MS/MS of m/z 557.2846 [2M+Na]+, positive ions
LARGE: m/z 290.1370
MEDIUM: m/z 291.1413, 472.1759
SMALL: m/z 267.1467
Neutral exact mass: 267.1471
What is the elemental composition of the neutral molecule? C14H21NO4
Count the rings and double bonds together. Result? 5
Which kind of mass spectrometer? Bruker timsTOF Pro 2
Collision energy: 40 eV
CCS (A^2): 235.1
